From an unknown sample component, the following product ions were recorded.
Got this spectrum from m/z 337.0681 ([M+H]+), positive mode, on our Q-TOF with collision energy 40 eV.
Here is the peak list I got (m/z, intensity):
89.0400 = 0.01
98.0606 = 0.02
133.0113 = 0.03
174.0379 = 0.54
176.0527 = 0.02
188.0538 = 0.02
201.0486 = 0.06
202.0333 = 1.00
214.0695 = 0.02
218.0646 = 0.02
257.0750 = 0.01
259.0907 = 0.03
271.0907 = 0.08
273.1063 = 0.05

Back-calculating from [M+H]+, 337.0681 - 1.0073 yields a neutral mass of 336.0608 Da.
The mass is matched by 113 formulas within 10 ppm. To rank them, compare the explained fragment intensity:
C15H16N2O3S2 +1.8 ppm, 100%
C10H11F3N6O2S -2.4 ppm, 100%
C8H22ClN4O2PS2 -0.6 ppm, 98%
C13H16ClF2N2O2P +0.7 ppm, 97%
C15H14ClFN4S -1.0 ppm, 97%
Tied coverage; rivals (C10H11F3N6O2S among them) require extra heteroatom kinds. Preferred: C15H16N2O3S2, +1.8 ppm, RDBE 9.
Interpretation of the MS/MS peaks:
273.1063 C15H17N2OS+, loss of sulfur dioxide (O2S)
271.0907 C15H15N2OS+, loss of H2O2S
202.0333 C11H8NOS+, loss of C4H9NO2S
201.0486 C11H9N2S+, loss of C4H8O3S
174.0379 C10H8NS+, loss of C5H9NO3S
Product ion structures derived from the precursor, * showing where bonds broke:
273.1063 *CC(C*)N(C)C(=O)c1ccc(-c2csc(C)n2)cc1
271.0907 *CC(C*)N(C)C(=O)c1ccc(-c2csc(C)n2)cc1
202.0333 *C(=O)c1ccc(-c2csc(C)n2)cc1
174.0379 *c1ccc(-c2csc(C)n2)cc1
Name: N-(1,1-dioxo-1lambda6-thietan-3-yl)-N-methyl-4-(2-methyl-1,3-thiazol-4-yl)benzamide; Formula: C15H16N2O3S2; SMILES: Cc1nc(-c2ccc(C(=O)N(C)C3CS(=O)(=O)C3)cc2)cs1
